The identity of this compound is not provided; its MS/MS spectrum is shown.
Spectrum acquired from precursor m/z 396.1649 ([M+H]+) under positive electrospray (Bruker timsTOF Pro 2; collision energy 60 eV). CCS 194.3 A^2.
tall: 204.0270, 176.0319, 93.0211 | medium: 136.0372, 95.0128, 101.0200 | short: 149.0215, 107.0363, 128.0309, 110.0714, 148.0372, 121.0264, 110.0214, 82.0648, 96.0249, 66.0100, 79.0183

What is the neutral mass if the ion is [M+H]+? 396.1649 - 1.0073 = 395.1576 Da.
Searched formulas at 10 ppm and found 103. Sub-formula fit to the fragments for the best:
C14H30N5O2PS2 -0.6 ppm, 100%
C15H21F4N5O3 -1.1 ppm, 100%
C18H20F3N5O2 +1.8 ppm, 100%
C16H25F3N3O3P -2.4 ppm, 100%
C17H25ClF3N3O2 -2.8 ppm, 100%
C15H21F4N5O3 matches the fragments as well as C18H20F3N5O2; still, the formula is C18H20F3N5O2 (+1.8 ppm, RDBE 10).
Fragment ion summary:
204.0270 C8H5F3NO2+, loss of C10H16N4
176.0319 C7H5F3NO+, loss of C11H16N4O
148.0372 C6H5F3N+, loss of C12H16N4O2
128.0309 C6H4F2N+, loss of C12H17FN4O2
110.0714 C5H8N3+, loss of C13H13F3N2O2
Here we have 5-(4-{5H,6H,7H-pyrrolo[2,1-c][1,2,4]triazol-3-yl}piperidine-1-carbonyl)-2-(2,2,2-trifluoroethoxy)pyridine, C18H20F3N5O2, whose SMILES is C(Oc1ccc(C(=O)N2CCC(c3nnc4n3CCC4)CC2)cn1)C(F)(F)F.
